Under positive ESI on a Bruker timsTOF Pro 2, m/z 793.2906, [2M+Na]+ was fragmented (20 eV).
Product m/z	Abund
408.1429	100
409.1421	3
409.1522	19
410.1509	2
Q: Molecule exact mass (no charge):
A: 385.1525
Q: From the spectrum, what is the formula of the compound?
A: C21H23NO6
Q: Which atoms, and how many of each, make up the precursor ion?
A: C42H46N2NaO12+
